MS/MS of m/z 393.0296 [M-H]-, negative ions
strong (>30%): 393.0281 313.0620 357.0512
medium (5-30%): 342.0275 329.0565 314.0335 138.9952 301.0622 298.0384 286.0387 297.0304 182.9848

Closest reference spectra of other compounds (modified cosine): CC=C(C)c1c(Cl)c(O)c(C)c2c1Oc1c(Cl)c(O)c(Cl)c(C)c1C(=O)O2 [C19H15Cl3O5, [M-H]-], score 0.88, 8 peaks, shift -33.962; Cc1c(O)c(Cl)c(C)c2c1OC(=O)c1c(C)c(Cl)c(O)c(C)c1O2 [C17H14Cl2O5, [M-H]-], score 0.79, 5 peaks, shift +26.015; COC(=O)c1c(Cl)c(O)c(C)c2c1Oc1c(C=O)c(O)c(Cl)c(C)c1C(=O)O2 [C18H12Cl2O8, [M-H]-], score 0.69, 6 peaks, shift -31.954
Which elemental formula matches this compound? C19H16Cl2O5
What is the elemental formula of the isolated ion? C19H15Cl2O5-
List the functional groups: lactone, phenol, benzene ring, aryl chloride
What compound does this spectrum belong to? Ustin II
Enter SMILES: CC=C(C)c1c(Cl)c(O)c(C)c2c1Oc1cc(O)c(Cl)c(C)c1C(=O)O2
Instrument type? Orbitrap ID-X
Which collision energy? NCE 20/30/60 merged
